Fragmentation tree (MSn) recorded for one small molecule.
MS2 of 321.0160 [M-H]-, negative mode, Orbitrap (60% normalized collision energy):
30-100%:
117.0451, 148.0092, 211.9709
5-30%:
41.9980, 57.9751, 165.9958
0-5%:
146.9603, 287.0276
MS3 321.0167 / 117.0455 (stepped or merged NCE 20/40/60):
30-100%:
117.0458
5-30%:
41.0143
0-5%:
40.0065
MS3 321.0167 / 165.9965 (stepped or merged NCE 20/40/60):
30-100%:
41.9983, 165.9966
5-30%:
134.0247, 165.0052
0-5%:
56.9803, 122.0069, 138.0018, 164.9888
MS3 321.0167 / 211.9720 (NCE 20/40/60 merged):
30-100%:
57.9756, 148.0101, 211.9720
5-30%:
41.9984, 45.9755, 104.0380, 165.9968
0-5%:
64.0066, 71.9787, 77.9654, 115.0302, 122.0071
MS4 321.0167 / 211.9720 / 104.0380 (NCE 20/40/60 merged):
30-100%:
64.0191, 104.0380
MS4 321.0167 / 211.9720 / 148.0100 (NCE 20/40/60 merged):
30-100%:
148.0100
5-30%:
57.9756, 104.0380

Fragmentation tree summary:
C14H10FN2O2S2-, minus C7H5FO2S2 gives C7H5N2-
C14H10FN2O2S2-, minus C7H6FNS gives C7H4NO2S-
C14H10FN2O2S2-, minus C7H6F gives C7H4N2O2S2-, minus O2S gives C7H4N2S-
Best-fit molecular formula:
C14H11FN2O2S2
What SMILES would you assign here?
O=S1(=O)N=C(SCc2ccc(F)cc2)Nc2ccccc21
